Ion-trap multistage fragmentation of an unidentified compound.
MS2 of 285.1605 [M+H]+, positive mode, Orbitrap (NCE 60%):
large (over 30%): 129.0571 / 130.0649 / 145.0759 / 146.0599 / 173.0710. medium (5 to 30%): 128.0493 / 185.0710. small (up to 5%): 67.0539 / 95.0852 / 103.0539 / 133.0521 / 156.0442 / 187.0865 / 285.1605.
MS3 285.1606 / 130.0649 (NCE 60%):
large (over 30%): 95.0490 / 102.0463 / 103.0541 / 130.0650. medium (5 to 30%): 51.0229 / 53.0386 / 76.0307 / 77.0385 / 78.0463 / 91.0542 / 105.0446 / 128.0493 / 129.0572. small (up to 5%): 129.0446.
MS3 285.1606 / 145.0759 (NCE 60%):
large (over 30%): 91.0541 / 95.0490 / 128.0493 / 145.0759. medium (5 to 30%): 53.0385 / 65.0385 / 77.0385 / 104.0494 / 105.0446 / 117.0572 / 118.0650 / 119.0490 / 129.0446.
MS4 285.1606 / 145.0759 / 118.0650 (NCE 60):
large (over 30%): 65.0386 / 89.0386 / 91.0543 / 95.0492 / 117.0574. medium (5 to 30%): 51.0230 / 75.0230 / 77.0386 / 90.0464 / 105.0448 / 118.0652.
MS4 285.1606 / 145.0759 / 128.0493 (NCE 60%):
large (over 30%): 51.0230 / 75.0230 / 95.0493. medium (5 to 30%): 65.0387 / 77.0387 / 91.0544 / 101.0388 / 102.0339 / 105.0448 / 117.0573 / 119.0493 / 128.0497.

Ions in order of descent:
C17H21N2O2+, minus C8H13NO2 gives C9H8N+
C17H21N2O2+, minus C8H12O2 gives C9H9N2+, minus CHN gives C8H8N+
C17H21N2O2+, minus C8H12O2 gives C9H9N2+, minus H3N gives C9H6N+
{"formula": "C17H20N2O2", "smiles": "O=C(NCC1(CO)CCCC1)c1ccnc2ccccc12"}
